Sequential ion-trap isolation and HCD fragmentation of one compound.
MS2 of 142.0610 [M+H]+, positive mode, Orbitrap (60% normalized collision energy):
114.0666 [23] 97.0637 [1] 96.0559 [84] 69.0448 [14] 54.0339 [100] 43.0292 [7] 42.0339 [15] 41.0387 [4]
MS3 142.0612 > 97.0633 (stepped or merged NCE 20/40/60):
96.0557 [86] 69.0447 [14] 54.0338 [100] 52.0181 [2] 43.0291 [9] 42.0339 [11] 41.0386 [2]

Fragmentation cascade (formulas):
C5H8N3O2+ -(CHO2)-> C4H7N3+
Question: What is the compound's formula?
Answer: C5H7N3O2
Question: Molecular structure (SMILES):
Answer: C(=O)(O)Cc1ncnn1C
